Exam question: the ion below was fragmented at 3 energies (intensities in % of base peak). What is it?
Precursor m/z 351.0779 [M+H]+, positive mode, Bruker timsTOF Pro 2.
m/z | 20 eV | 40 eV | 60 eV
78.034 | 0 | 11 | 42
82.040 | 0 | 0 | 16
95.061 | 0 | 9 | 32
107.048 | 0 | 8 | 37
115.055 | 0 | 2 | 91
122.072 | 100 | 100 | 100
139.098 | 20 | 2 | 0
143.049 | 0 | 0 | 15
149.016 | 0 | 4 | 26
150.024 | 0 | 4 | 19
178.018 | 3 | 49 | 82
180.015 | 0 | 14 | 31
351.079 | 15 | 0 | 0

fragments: 150.024 C9H7Cl+; 149.016 C9H6Cl+; 143.049 C10H7O+; 139.098 C6H11N4+; 122.072 C6H8N3+; 115.055 C9H7+; 107.048 C7H7O+; 82.040 C3H4N3+
formula: C16H16Cl2N4O
smiles: c1(C2(NC(=O)C3CC3c3ccc(Cl)c(Cl)c3)CCC2)nnc[nH]1
